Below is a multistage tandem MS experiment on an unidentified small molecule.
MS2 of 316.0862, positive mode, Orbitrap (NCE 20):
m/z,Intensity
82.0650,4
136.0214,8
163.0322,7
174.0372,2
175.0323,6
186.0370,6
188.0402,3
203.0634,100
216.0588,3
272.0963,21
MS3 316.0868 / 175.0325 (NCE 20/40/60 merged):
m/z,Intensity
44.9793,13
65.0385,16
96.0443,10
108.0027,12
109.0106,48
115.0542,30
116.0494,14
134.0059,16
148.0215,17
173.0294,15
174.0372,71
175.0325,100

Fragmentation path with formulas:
C14H14N5O2S+, minus C5H7N3O2 gives C9H7N2S+
Question: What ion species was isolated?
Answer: [M+H]+
Question: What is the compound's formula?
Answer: C14H13N5O2S
Question: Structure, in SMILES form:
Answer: O=C(O)c1cn(C2CCN(c3nc4ccccc4s3)C2)nn1
